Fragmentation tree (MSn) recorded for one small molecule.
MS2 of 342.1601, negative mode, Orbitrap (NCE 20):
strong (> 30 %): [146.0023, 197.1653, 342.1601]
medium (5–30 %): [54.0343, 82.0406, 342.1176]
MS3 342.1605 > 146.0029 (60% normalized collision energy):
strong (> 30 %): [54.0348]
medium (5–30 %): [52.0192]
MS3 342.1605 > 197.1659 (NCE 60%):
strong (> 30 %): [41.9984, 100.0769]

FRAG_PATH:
C14H24N5O3S- -(C11H20N2O)-> C3H4N3O2S-
C14H24N5O3S- -(C3H3N3O2S)-> C11H21N2O-
ADDUCT	[M-H]-
FORMULA	C14H25N5O3S
SMILES	N(CC1CCCN(S(=O)(=O)c2cnnn2C)C1)C(=O)C(C)(C)C
